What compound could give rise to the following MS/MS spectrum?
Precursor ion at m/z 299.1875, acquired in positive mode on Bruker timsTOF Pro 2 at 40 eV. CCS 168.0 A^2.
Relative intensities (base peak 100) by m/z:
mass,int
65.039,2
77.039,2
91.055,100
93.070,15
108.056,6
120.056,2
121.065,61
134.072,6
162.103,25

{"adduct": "[M+H]+", "formula": "C17H22N4O", "smiles": "COc1ccccc1CNC1CCCN(c2cccnn2)C1"}
